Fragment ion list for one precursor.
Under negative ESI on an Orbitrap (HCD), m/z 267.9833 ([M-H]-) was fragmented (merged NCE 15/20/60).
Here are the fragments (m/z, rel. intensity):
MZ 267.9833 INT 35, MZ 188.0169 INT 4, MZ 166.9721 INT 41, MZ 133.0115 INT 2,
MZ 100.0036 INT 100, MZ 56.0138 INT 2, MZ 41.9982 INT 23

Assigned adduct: [M-H]-. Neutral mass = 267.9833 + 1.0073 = 268.9906 Da.
Accurate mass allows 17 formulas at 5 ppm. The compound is C11H8ClNO3S (-2.8 ppm, 8 rings plus double bonds).
The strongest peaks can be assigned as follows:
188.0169 C10H6NOS-, loss of CHClO2
166.9721 C8H4ClS-, loss of C3H3NO3
100.0036 C3H2NO3-, loss of C8H5ClS
41.9982 CNO-, loss of C10H7ClO2S; cyanate
Candidate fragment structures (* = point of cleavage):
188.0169 *CNC(=O)c1sc2ccccc2c1*
166.9721 *c1sc2ccccc2c1Cl
100.0036 *C(=O)NCC(=O)O
Correct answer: O=C(O)CNC(=O)c1sc2ccccc2c1Cl with formula C11H8ClNO3S
